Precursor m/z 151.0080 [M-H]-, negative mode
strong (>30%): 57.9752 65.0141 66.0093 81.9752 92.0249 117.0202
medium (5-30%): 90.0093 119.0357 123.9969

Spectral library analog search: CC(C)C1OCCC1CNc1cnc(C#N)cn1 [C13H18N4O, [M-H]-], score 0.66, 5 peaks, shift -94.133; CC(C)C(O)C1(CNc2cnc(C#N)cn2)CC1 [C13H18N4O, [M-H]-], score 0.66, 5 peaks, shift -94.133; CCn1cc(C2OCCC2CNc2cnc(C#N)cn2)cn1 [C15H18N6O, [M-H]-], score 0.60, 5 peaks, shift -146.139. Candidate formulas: C4H6ClFN2O (+0.1 ppm), C3H6FN2O2P (+1.2 ppm), C5H4N4S (-2.6 ppm), C6H10Cl2 (-4.5 ppm). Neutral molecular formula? C5H4N4S. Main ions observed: 119.0357 C5H3N4-, 117.0202 C5HN4-. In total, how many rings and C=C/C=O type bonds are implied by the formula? 6. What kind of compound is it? Imidazopyrimidines / Purines and purine derivatives. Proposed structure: Sc1ncnc2nc[nH]c12. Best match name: mercaptopurine. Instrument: Orbitrap ID-X. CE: 60% (normalized).
